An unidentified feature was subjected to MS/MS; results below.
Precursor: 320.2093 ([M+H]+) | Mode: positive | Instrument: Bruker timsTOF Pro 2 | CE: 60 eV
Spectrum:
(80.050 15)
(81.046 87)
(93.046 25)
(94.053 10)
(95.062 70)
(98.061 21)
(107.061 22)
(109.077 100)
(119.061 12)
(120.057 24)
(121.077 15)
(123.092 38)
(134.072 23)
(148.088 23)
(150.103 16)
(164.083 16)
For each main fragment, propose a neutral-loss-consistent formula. 148.088 C8H10N3+; 134.072 C7H8N3+; 123.092 C7H11N2+; 120.057 C6H6N3+; 109.077 C6H9N2+; 95.062 C5H7N2+; 93.046 C5H5N2+; 81.046 C4H5N2+. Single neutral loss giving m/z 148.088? C8H16N2O2. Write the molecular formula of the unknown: C16H25N5O2. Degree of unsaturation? 7. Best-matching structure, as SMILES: o1nc(C(C)(C)C)nc1CN1CCOC(c2cnn(CC)c2)C1.
